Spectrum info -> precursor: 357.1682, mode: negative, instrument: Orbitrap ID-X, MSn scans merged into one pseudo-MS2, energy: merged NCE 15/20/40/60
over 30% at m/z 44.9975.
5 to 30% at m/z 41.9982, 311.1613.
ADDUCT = [M+HCOO]-
FORMULA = C16H20N6O
GROUPS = amide, pyridine, piperidine
SMILES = C1CN(c2ccncc2C(N)=O)CCC1c1nnc2n1CCC2
